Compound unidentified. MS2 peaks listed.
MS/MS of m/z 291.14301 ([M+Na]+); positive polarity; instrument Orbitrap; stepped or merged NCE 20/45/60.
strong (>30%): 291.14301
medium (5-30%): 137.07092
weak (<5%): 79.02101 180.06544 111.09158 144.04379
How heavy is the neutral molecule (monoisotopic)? 268.1535. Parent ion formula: C12H20N4NaO3+. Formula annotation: C12H20N4O3. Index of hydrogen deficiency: 5. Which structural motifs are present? amide; alcohol. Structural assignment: n1(CC(=O)NCC2(O)CCCCC2)ncn(C)c1=O.
